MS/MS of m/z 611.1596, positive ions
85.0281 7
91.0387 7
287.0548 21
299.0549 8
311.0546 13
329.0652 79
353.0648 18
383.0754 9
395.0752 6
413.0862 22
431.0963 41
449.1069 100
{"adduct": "[M+H]+", "formula": "C27H30O16", "precursor_ion": "C27H31O16+", "fragments": "449.1069 C21H21O11+; 431.0963 C21H19O10+; 413.0862 C21H17O9+; 329.0652 C17H13O7+; 287.0548 C15H11O6+", "class": "Phenylpropanoids and polyketides > Flavonoids", "np_class": "Shikimates and Phenylpropanoids; Flavonoids", "smiles": "O=c1cc(-c2ccc(O)c(O)c2)oc2c(C3OC(CO)C(O)C(O)C3OC3OC(CO)C(O)C(O)C3O)c(O)cc(O)c12", "name": "2''-O-beta-L-galactopyranosylorientin", "instrument": "Orbitrap ID-X", "collision_energy": "30% (normalized)"}
